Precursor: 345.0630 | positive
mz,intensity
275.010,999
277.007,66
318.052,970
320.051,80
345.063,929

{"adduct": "[M+H]+", "candidate_formulas": "C13H11F3N4O2S (+0.7 ppm), C17H13ClN2O4 (-1.9 ppm), C14H20Cl2F2OS (-6.6 ppm), C13H23Cl2O2PS (+6.9 ppm), C10H16O13 (-9.8 ppm); 121 CHNOPSFCl formulas within 10 ppm", "formula": "C13H11F3N4O2S", "fragments": "318.052 C12H11F3N3O2S+; 275.010 C10H6F3N2O2S+", "neutral_losses": "CHN (hydrogen cyanide) to 318.052", "smiles": "CN(CC#N)S(=O)(=O)c1cnn(-c2cccc(C(F)(F)F)c2)c1", "instrument": "Bruker timsTOF Pro 2", "collision_energy": "20 eV", "ccs": "173.7"}
